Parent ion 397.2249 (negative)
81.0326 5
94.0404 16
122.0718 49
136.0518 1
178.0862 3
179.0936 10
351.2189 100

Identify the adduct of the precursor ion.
[M+HCOO]-
MolecularFormula:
C21H28N4O
Precursor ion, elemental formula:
C22H29N4O3-
What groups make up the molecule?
amide; benzene ring
Best-matching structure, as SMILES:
c1(C)cc(C)ccc1C1(CNC(=O)C2CCc3nncn3C2)CCCC1
Instrument:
Bruker timsTOF Pro 2
Collision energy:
40 eV
CCS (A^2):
209.7
